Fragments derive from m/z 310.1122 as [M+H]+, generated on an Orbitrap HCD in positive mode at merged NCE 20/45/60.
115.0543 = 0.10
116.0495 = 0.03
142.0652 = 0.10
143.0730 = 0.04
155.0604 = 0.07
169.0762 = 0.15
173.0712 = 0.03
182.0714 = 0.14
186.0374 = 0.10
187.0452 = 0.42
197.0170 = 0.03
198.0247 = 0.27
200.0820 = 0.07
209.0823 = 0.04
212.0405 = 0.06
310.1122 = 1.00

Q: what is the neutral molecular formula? C16H15N5S
Which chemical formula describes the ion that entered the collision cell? C16H16N5S+
Which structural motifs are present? benzene ring, pyridine
2D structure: c1ccc2c(-c3nn4c(C(C)C)nnc4s3)cc(C)nc2c1
